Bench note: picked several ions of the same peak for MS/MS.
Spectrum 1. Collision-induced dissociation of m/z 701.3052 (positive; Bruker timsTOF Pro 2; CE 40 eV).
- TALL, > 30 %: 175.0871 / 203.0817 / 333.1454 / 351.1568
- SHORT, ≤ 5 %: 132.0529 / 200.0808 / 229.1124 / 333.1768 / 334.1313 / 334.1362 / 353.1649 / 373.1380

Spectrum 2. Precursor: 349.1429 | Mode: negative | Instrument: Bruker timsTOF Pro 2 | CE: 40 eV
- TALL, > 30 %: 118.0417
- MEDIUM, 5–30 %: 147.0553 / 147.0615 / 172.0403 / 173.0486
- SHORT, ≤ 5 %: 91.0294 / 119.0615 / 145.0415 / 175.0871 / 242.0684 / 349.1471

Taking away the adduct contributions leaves 350.1490 from 701.3052 as [2M+H]+; 350.1502 from 349.1429 as [M-H]-.
Q: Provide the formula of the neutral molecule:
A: C18H18N6O2
Q: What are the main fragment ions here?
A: from the [M-H]- precursor, 175.0871 C10H11N2O-; 173.0486 C8H5N4O-; 172.0403 C10H6NO2-; 147.0553 C8H7N2O-; 118.0417 C6H4N3-
Q: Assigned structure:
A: O=C(NCc1nnc2ccccn12)C1CCCN1C(=O)c1ccccn1
